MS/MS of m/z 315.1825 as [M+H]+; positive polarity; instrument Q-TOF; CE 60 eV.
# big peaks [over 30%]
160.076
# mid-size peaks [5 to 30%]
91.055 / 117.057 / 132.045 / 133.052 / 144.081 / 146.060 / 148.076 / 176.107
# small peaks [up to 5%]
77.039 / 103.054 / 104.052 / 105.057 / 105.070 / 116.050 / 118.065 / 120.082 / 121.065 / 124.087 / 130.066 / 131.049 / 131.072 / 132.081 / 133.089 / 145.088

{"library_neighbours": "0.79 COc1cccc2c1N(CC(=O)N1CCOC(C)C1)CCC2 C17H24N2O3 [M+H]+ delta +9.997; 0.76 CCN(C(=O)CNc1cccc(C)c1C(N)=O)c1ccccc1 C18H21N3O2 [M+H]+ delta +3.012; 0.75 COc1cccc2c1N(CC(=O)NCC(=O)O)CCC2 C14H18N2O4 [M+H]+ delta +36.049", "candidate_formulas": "C9H24ClFN8O (+2.1 ppm), C8H24FN8O2P (+2.7 ppm), C17H22N4O2 (+3.0 ppm), C12H23ClN8 (+5.7 ppm), C14H23F5N2 (-9.3 ppm); 28 CHNOPSFCl formulas within 10 ppm", "formula": "C17H22N4O2", "precursor_ion": "C17H23N4O2+", "fragments": "176.107 C11H14NO+; 160.076 C10H10NO+; 132.045 C8H6NO+", "diagnostic_ions": "91.055 = benzyl/tropylium", "groups": "amide, methoxy, aniline nitrogen, benzene ring, pyrazole", "smiles": "c1ccc(OC)c2c1CCCN2CC(=O)Nc1cc(C)nn1C", "name": "N-(1,3-dimethyl-1H-pyrazol-5-yl)-2-(8-methoxy-1,2,3,4-tetrahydroquinolin-1-yl)acetamide"}
